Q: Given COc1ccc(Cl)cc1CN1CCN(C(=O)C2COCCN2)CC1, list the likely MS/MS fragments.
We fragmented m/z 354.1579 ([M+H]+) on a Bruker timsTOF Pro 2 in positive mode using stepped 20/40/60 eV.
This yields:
big peaks, 30-100%: [86.0614 [C4H8NO+] / 125.0162 [C7H6Cl+] / 155.0266 [C8H8ClO+] / 241.1113 [C12H18ClN2O+] / 354.1592 [C17H25ClN3O3+]]
mid-size peaks, 5-30%: [89.0398 [C7H5+] / 91.0554 [C7H7+] / 127.0320 [C7H8Cl+] / 240.0798]
